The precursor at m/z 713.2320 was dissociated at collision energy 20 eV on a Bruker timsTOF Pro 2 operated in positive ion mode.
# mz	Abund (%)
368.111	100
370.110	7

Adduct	[2M+Na]+
Neutral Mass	345.1210
Formula	C16H21F2NO3S
